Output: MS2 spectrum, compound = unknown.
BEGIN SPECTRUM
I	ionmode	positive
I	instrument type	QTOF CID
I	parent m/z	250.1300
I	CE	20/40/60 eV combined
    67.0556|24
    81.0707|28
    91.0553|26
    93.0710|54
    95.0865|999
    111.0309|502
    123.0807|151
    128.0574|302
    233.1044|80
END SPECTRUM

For [M+H]+ the neutral molecule weighs 250.1300 - 1.0073 = 249.1227.
Considering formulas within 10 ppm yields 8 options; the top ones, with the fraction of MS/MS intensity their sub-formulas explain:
C11H15N5O2 +0.6 ppm, 100%
C8H16FN5O3 -4.0 ppm, 100%
C9H20N3O3P -6.0 ppm, 99%
C10H20ClN3O2 -6.7 ppm, 89%
Rather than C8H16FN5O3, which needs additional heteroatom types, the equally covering C11H15N5O2 is selected (+0.6 ppm, RDBE 7).
Going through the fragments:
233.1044 C11H13N4O2+, loss of ammonia (H3N)
128.0574 C3H6N5O+, loss of C8H10O
123.0807 C8H11O+, loss of C3H5N5O
111.0309 C3H3N4O+, loss of C8H13NO
95.0865 C7H11+, loss of C4H5N5O2
Bond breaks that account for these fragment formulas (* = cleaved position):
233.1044 *C(=O)c1[nH]nnc1NC(=O)CC1=CCCCC1
128.0574 *Nc1nn[nH]c1C(N)=O
123.0807 *C(=O)CC1=CCCCC1
111.0309 *c1nn[nH]c1C(N)=O
The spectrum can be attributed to 4-[2-(cyclohex-1-en-1-yl)acetamido]-1H-1,2,3-triazole-5-carboxamide, C11H15N5O2, NC(=O)c1[nH]nnc1NC(=O)CC1=CCCCC1.
